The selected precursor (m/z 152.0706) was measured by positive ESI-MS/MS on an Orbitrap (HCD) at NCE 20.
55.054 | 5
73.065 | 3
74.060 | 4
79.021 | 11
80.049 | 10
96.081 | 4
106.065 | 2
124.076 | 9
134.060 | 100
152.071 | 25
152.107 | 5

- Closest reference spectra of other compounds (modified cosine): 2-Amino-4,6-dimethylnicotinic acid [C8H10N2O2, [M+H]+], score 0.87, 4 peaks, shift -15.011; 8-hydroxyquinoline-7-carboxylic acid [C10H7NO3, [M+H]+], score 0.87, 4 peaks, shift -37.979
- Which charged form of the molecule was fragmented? [M+H-H2O]+
- Elemental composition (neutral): C8H11NO3
- What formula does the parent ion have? C8H10NO2+
- So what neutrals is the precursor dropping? H2O (water) to 134.060, CO (carbon monoxide) to 124.076
- rdbe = 4
- How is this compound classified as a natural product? Alkaloids > Nicotinic acid alkaloids
- Compound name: pyridoxine
- Structural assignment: OCc1cnc(C)c(O)c1CO
- Which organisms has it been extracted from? Homo sapiens, Escherichia coli
